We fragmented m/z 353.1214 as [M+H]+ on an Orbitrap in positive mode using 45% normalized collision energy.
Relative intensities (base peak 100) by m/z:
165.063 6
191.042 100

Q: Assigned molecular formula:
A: C16H15F3N4O2
Q: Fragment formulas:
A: 191.042 C7H6F3N2O+; 165.063 C6H8F3N2+
Q: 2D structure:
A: Cc1nn(CC(F)(F)F)cc1C(=O)Nc1ccc2c(c1)C(=O)NCC2
